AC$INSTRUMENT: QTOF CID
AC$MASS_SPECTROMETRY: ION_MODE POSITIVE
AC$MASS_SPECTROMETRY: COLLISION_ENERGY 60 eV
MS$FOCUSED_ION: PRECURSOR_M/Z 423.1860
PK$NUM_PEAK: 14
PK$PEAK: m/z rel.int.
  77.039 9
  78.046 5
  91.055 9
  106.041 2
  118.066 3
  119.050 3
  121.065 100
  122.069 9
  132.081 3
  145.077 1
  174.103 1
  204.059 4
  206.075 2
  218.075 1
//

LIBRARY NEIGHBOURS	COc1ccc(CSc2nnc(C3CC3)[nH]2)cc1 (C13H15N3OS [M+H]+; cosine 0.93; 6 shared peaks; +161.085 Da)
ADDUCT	[M+H]+
NEUTRAL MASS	422.1776
FORMULA	C23H26N4O2S
FRAGMENTS	121.065 C8H9O+; 91.055 C7H7+; 77.039 C6H5+
SMILES	COc1ccc(CN(C(=O)CSc2nnc(-c3cccc(C)c3)n2C)C2CC2)cc1
